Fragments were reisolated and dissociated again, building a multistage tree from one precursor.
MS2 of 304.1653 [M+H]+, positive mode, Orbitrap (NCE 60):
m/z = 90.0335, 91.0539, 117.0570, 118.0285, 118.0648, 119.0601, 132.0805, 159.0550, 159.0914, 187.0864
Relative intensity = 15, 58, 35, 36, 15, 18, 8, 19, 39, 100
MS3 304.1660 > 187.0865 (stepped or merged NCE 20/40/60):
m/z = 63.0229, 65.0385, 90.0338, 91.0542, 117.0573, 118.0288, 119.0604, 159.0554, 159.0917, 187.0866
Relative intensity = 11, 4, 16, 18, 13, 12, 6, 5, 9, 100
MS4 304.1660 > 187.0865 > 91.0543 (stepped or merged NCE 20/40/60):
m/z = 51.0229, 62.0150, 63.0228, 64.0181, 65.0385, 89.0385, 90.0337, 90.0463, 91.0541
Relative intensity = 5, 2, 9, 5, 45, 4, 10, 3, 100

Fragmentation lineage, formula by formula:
C16H22N3O3+ -(C5H11NO2)-> C11H11N2O+
- Based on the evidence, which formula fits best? C16H21N3O3
- Output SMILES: COC(=O)CCCNC(=O)c1ccc(N2CCC(C)=N2)cc1
